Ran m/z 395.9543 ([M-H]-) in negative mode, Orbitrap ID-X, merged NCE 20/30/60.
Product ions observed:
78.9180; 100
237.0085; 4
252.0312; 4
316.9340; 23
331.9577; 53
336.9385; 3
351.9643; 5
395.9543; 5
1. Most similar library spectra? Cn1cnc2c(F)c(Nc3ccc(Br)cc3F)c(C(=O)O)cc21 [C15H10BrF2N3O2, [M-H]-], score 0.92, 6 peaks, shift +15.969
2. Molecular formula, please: C15H10BrClFN3O2
3. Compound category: Benzenoids > Benzene and substituted derivatives > Benzoic acids and derivatives
4. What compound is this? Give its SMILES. c1(Br)ccc(Nc2c(C(=O)O)cc3c(ncn3C)c2F)c(Cl)c1
